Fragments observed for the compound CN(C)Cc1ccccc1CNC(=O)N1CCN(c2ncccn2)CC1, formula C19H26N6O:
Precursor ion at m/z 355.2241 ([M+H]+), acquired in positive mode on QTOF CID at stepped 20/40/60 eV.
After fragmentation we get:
ms2:
  - [91.0545, 14, "C7H7+"]
  - [105.0703, 15, "C8H9+"]
  - [118.0655, 11, "C8H8N+"]
  - [119.0494, 10, "C8H7O+"]
  - [146.0605, 60, "C9H8NO+"]
  - [191.1185, 100, "C11H15N2O+"]
  - [355.2245, 10, "C19H27N6O+"]
CCS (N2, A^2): 190.3
